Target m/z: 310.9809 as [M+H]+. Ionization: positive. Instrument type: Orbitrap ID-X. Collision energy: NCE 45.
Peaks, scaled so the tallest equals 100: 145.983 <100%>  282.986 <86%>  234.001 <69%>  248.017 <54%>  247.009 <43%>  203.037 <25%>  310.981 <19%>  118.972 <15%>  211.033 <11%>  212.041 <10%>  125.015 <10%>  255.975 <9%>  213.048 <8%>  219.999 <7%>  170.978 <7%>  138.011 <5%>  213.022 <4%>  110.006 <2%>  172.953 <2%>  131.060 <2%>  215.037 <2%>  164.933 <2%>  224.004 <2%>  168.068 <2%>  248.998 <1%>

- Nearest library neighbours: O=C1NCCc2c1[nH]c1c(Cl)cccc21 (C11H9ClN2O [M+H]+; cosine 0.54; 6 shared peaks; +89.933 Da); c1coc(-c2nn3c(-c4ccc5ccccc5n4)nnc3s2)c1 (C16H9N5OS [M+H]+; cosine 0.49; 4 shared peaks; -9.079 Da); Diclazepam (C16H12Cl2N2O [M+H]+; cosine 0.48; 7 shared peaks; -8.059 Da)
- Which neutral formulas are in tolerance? C13H8Cl2N2OS (+0.6 ppm), C9H3N4O7P (-1.0 ppm), C13HF3O6 (+3.6 ppm), C8H3Cl2F3N6 (-3.9 ppm); 36 CHNOPSFCl formulas within 5 ppm
- State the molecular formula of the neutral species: C13H8Cl2N2OS
- Assign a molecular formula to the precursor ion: C13H9Cl2N2OS+
- Output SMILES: O=C1CN=C(c2ccccc2Cl)c2cc(Cl)sc2N1
